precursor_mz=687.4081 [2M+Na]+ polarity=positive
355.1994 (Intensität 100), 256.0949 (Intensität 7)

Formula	C19H28N2O3
Precursor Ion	C38H56N4NaO6+
Groups	urea; benzene ring; piperidine
Smiles	CC1CCCCN1C(=O)NCC(C)(C)c1ccc2c(c1)OCCO2
Instrument	Bruker timsTOF Pro 2
Collision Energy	60 eV
Ccs	251.7
